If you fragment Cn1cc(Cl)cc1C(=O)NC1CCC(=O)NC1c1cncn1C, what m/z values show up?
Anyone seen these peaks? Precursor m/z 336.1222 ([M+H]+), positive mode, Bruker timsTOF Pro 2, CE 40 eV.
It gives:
```text
142.0059 [100] = C6H5ClNO+,
83.0605 [24] = C4H7N2+,
178.0978 [16] = C9H12N3O+,
114.0108 [7] = C5H5ClN+,
136.0875 [4] = C7H10N3+,
78.0339 [2] = C5H4N+,
86.9995 [2]
```
CCS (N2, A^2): 183.9
